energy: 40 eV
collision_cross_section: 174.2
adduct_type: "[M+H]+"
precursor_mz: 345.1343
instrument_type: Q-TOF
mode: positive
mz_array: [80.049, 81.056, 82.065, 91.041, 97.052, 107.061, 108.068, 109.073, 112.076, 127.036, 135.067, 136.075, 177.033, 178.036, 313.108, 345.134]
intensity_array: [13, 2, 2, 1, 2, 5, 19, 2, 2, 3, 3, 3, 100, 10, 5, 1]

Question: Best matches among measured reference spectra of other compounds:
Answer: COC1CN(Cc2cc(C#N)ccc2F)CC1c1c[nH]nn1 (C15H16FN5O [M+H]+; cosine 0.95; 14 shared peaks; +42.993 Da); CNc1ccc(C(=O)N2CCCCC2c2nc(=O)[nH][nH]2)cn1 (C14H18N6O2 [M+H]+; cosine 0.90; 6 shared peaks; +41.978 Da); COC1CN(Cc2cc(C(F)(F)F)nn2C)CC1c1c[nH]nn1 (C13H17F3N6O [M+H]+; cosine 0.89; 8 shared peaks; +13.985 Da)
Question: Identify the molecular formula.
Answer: C15H16F4N4O
Question: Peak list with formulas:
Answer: 313.108 C14H13F4N4+, 127.036 C7H5F2+, 108.068 C6H8N2+, 107.061 C6H7N2+, 80.049 C5H6N+
Question: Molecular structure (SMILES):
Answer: COC1CN(Cc2cc(C(F)(F)F)ccc2F)CC1c1c[nH]nn1
